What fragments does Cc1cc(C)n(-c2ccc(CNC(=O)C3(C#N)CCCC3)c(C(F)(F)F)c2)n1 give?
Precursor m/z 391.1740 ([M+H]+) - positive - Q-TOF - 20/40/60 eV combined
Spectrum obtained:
80.0496 [2] C5H6N+
94.0652 [2] C6H8N+
144.0810 [3]
185.0574 [14]
185.1079 [2] C12H13N2+
212.0688 [7]
213.0773 [4]
226.0838 [3]
230.1090 [5] C13H13FN3+
240.0866 [4] C12H11F3N2+
241.0947 [8] C12H12F3N2+
253.0953 [100] C13H12F3N2+
391.1750 [98] C20H22F3N4O+
